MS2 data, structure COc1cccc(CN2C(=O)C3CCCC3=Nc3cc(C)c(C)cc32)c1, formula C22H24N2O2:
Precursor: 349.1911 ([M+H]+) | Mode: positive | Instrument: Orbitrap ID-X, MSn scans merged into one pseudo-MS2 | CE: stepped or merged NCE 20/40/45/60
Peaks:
51.023 | 6%; 52.031 | 7%; 65.039 | 29%; 77.038 | 10%; 78.046 | 42%
91.054 | 47%; 95.049 | 6%; 106.041 | 5%; 121.065 | 100%; 147.092 | 3%
175.087 | 3%; 213.139 | 2%; 241.133 | 3%; 283.144 | 3%; 349.191 | 47%
